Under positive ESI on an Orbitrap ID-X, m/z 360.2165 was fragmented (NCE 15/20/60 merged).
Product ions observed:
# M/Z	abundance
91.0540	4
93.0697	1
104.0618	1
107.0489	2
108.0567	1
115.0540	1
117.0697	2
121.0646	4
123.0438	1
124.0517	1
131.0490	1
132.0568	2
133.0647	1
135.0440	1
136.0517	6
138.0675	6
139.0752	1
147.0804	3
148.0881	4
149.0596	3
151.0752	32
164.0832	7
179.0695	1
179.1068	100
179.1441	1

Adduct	[M+NH4]+
Fragments	179.1068 C11H15O2+, 164.0832 C10H12O2+, 151.0752 C9H11O2+, 148.0881 C10H12O+, 138.0675 C8H10O2+, 136.0517 C8H8O2+, 121.0646 C8H9O+, 91.0540 C7H7+
Diagnostic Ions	121.0646 = methoxybenzyl, 91.0540 = benzyl/tropylium
Formula	C21H26O4
Class	Benzene and substituted derivatives / Methoxybenzenes
Smiles	C=CCc1ccc(OC(C)Cc2ccc(OC)c(OC)c2)c(OC)c1
